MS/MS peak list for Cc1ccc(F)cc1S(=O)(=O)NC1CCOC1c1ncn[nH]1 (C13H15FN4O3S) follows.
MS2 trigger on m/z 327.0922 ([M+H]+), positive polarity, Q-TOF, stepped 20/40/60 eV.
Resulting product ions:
83.029 157
109.045 671 C7H6F+
110.072 244 C5H8N3+
124.075 129
135.067 204 C6H7N4+
136.074 157
138.067 157 C6H8N3O+
327.093 999 C13H16FN4O3S+
